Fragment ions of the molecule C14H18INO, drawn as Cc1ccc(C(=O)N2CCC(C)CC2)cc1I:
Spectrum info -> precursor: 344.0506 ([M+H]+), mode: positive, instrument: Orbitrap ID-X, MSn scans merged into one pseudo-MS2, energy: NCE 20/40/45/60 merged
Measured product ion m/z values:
| Ion m/z | height | Annotation |
| ---: | ---: | ---: |
| 55.054 | 12 | C4H7+ |
| 63.023 | 9 | C5H3+ |
| 64.031 | 3 | C5H4+ |
| 83.085 | 4 | C6H11+ |
| 89.038 | 30 | C7H5+ |
| 90.046 | 50 | C7H6+ |
| 118.041 | 5 | C8H6O+ |
| 119.049 | 3 | C8H7O+ |
| 126.091 | 4 | C7H12NO+ |
| 216.138 | 4 | C14H18NO+ |
| 216.951 | 4 | C7H6I+ |
| 234.961 | 4 |  |
| 244.946 | 82 | C8H6IO+ |
| 344.050 | 100 | C14H19INO+ |
